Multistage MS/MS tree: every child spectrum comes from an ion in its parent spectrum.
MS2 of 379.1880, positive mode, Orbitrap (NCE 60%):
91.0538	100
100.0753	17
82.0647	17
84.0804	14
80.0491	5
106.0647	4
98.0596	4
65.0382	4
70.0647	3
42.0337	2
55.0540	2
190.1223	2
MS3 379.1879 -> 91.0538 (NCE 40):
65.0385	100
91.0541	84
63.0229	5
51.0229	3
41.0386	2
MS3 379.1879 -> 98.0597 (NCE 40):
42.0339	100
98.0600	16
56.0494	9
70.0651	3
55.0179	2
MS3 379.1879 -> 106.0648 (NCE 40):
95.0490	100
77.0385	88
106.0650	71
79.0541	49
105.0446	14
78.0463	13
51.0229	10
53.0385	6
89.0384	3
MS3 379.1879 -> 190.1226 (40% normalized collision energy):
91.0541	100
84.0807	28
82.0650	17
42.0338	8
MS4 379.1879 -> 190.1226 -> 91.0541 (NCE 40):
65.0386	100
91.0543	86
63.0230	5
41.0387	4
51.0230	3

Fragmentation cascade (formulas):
C20H23N6O2+ -(C13H16N6O2)-> C7H7+
C20H23N6O2+ -(C15H15N5O)-> C5H8NO+
C20H23N6O2+ -(C13H15N5O2)-> C7H8N+
C20H23N6O2+ -(C8H7N5O)-> C12H16NO+ -(C5H9NO)-> C7H7+
Question: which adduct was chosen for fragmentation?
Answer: [M+H]+
Question: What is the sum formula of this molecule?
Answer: C20H22N6O2
Question: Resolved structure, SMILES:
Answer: O=C(CN1CCC(OCc2ccccc2)C1)Nc1cccc(-c2nn[nH]n2)c1
Question: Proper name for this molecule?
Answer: 2-[3-(benzyloxy)pyrrolidin-1-yl]-N-[3-(2H-1,2,3,4-tetrazol-5-yl)phenyl]acetamide
